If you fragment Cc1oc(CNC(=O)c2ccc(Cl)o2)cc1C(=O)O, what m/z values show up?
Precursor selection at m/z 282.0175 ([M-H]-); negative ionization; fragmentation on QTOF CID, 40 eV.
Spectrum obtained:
93.034 7 C6H5O-
108.044 38 C6H6NO-
110.061 83 C6H8NO-
118.066 8
119.052 9
131.035 18
131.038 7
145.055 8
146.059 59
159.030 9
159.032 24
159.044 6
172.040 6 C10H6NO2-
174.056 20 C10H8NO2-
187.027 100 C10H5NO3-
Collision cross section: 174.3
